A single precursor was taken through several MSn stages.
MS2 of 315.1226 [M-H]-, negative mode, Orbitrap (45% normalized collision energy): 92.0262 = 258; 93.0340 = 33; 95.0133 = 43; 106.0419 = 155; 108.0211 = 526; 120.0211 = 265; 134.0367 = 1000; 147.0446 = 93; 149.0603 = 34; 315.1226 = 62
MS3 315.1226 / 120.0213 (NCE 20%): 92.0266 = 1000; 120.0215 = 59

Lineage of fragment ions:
C18H19O5-, minus C11H15O3 gives C7H4O2-
formula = C18H20O5
np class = Shikimates and Phenylpropanoids > Flavonoids > Chalcones
smiles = COc1cc(OC)c(CCC(=O)c2ccc(O)cc2)c(OC)c1
name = Loureirin B
